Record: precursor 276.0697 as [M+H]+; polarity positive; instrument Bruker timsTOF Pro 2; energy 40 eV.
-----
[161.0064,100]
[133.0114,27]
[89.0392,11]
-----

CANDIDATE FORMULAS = C7H19ClN3O2PS (0.0 ppm), C14H13NO3S (+2.9 ppm), C9H13F4NO2S (+7.7 ppm), C7H10FN7O2S (+8.5 ppm); 33 CHNOPSFCl formulas within 10 ppm
FORMULA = C14H13NO3S
FRAGMENTS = 161.0064 C9H5OS+; 133.0114 C8H5S+
GROUPS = carboxylic acid, amide, benzene ring, pyrrolidine, thiophene
SMILES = O=C(O)C1CCCN1C(=O)c1cc2ccccc2s1
NAME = (2R)-1-(1-benzothiophene-2-carbonyl)pyrrolidine-2-carboxylic acid
